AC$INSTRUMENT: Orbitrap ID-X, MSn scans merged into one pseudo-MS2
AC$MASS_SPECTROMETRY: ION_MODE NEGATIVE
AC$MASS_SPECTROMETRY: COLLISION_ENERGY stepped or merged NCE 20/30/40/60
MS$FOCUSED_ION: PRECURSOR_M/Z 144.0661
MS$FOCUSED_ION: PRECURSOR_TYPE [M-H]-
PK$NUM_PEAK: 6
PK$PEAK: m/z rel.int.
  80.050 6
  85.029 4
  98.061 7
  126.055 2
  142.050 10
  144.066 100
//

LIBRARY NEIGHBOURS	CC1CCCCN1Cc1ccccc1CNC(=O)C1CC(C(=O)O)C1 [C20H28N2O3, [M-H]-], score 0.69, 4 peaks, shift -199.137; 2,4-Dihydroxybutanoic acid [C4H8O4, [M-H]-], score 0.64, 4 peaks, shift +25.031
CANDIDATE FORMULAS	C6H11NO3 (-3.6 ppm)
FORMULA	C6H11NO3
FRAGMENTS	98.061 C5H8NO-, 85.029 C4H5O2-, 80.050 C5H6N-
NEUTRAL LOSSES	CH2O2 (formic acid (or H2O + CO)) to 98.061
GROUPS	carboxylic acid, alcohol, secondary amine, pyrrolidine
SMILES	N1CC(O)CC1(C)C(=O)O
